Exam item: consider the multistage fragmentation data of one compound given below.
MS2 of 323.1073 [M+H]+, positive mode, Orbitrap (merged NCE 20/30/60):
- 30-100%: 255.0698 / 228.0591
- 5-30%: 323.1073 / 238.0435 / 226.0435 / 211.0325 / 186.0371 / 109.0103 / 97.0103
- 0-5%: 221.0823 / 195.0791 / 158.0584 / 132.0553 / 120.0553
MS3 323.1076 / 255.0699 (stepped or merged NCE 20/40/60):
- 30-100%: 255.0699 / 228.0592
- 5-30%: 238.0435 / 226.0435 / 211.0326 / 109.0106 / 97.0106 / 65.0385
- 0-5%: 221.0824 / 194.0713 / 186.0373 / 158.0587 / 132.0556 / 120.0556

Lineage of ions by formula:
C16H15N6S+, minus C3H4N2 gives C13H11N4S+
Formula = C16H14N6S
Smiles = c1cnc2ncnc(NCC(c3ccsc3)n3cccn3)c2c1
